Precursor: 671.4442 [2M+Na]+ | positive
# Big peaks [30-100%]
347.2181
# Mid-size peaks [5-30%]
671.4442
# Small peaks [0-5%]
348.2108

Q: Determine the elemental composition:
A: C15H28N6O2
Q: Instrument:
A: Bruker timsTOF Pro 2
Q: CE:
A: 20 eV
Q: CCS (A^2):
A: 251.8
